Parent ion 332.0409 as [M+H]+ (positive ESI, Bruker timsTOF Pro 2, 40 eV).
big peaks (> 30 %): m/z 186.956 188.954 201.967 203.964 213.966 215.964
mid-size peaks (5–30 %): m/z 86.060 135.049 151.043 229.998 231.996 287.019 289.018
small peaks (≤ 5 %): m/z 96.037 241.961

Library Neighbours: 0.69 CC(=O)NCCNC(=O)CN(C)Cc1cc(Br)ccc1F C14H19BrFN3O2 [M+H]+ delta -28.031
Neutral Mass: 331.0332
Formula: C12H15BrFN3O2
Fragments: 213.966 C8H6BrFN+; 201.967 C7H6BrFN+; 186.956 C7H5BrF+
Smiles: CN(C)C(=O)CNC(C(N)=O)c1ccc(Br)cc1F
